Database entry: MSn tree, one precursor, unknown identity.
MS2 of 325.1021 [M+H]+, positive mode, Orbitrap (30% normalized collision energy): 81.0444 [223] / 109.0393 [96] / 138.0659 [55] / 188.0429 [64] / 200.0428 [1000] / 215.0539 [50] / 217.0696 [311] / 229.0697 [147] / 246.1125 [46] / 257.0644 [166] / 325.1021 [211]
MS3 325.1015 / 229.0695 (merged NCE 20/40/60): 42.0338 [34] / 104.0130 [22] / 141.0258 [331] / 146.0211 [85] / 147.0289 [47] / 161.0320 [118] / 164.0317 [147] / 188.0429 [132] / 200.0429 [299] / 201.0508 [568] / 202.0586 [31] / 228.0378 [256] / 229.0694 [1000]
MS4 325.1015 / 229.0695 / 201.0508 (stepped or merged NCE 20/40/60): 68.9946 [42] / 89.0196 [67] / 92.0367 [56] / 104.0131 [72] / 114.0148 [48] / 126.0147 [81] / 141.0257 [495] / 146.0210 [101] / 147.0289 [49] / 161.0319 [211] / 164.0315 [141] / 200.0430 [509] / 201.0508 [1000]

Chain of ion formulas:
C13H12F3N6O+, minus C4H4N2O gives C9H8F3N4+, minus CH2N gives C8H6F3N3+
FORMULA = C13H11F3N6O
SMILES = O=C(Cn1ccnc1)NCc1nnc2cc(C(F)(F)F)ccn12
